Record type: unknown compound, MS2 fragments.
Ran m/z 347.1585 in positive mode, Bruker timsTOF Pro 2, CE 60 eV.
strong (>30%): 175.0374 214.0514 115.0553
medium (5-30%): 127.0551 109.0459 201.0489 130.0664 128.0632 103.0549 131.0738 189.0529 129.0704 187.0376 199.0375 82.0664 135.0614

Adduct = [M+H]+
Formula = C16H21F3N2O3
Smiles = CCNC(=O)N1CCC(O)(Cc2ccc(OC(F)(F)F)cc2)CC1
Name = N-ethyl-4-hydroxy-4-{[4-(trifluoromethoxy)phenyl]methyl}piperidine-1-carboxamide
